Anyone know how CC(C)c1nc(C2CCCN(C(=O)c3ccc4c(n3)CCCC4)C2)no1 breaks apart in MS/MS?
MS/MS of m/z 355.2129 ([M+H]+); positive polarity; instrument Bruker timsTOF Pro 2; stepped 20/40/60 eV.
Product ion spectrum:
| m/z | int |
| --- | --- |
| 79.055 | 21 |
| 104.050 | 38 |
| 105.071 | 87 |
| 115.055 | 65 |
| 117.058 | 141 |
| 130.066 | 33 |
| 131.073 | 23 |
| 132.082 | 861 |
| 150.092 | 34 |
| 160.077 | 64 |
| 178.135 | 22 |
| 285.172 | 84 |
| 355.215 | 999 |
